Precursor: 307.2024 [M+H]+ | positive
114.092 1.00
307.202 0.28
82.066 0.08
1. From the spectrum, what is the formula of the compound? C17H26N2O3
2. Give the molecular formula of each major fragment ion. 114.092 C6H12NO+; 82.066 C5H8N+
3. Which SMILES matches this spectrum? COc1ccc(C)cc1CCNC(=O)C1CC(OC)CN1C
4. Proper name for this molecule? (2S,4S)-4-methoxy-N-[2-(2-methoxy-5-methylphenyl)ethyl]-1-methylpyrrolidine-2-carboxamide
5. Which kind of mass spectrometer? Bruker timsTOF Pro 2
6. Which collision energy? 20 eV
7. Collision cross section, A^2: 172.9
